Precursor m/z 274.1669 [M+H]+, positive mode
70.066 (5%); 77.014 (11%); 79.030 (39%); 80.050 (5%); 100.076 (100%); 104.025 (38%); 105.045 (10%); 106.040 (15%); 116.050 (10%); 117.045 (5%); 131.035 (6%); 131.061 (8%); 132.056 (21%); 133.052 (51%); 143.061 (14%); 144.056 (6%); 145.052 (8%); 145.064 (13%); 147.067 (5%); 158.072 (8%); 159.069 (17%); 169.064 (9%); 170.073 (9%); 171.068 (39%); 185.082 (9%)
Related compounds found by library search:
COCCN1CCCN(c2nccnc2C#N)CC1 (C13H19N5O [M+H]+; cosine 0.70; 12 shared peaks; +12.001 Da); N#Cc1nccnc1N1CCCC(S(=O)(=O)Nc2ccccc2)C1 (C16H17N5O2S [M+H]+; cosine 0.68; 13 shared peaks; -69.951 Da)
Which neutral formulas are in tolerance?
C6H21ClFN9 (+1.4 ppm), C14H19N5O (+2.4 ppm), C14H27NS2 (+4.1 ppm); 10 CHNOPSFCl formulas within 10 ppm
Based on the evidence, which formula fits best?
C14H19N5O
Assign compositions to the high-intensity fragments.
171.068 C9H7N4+; 133.052 C6H5N4+; 100.076 C5H10NO+
Any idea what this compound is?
3-{3-[(morpholin-4-yl)methyl]pyrrolidin-1-yl}pyrazine-2-carbonitrile
Structure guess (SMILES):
N#Cc1nccnc1N1CCC(CN2CCOCC2)C1
Instrument:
Bruker timsTOF Pro 2
Collision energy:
60 eV
CCS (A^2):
159.0
